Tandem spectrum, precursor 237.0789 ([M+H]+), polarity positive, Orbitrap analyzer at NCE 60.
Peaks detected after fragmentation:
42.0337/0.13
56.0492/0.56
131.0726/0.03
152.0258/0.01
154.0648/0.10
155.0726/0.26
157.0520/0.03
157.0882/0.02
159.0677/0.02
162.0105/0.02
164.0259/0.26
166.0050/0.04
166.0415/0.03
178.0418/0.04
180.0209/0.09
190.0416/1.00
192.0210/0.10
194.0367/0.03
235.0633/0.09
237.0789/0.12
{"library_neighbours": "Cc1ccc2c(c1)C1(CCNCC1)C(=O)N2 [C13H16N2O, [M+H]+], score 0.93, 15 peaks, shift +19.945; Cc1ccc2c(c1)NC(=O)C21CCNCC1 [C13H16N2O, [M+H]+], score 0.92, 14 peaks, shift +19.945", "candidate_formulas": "C12H13ClN2O (-0.1 ppm), C5H12F4N4S (-1.1 ppm), C9H14ClFN2O2 (-4.9 ppm); 9 CHNOPSFCl formulas within 5 ppm", "formula": "C12H13ClN2O", "groups": "lactam, secondary amine, benzene ring, piperidine, aryl chloride", "smiles": "O=C1Nc2cc(Cl)ccc2C12CCNCC2"}
